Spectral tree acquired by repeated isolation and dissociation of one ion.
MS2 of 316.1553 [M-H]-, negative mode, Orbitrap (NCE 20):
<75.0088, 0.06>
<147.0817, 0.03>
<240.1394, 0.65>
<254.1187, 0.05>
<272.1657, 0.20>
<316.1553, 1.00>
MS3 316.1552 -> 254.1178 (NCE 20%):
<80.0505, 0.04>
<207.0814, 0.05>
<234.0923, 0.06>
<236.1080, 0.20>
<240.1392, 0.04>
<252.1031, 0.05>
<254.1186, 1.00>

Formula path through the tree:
C18H22NO4- -(C2H6O2)-> C16H16NO2-
Formula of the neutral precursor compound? C18H23NO4
Suggested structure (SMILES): COCC1(C(=O)O)CCN(C(=O)c2ccc3c(c2)CCCC3)C1
